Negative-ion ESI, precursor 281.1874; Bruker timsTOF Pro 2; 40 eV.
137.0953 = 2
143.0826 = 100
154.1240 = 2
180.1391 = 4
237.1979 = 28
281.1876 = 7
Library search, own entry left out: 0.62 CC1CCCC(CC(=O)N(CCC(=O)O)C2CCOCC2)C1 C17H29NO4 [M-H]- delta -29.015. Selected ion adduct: [M-H]-. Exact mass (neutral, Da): 282.1943. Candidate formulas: C15H26N2O3 (+1.2 ppm), C13H28F2N2S (+1.9 ppm), C8H23FN8O2 (+6.6 ppm), C15H29ClF2 (+7.4 ppm), C15H26F4 (-8.5 ppm); 11 CHNOPSFCl formulas within 10 ppm. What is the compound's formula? C15H26N2O3. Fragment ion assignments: 237.1979 C14H25N2O-, 180.1391 C11H18NO-, 143.0826 C6H11N2O2-. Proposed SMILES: O=C(O)CN1CCN(C(=O)CCC2CCCCC2)CC1.
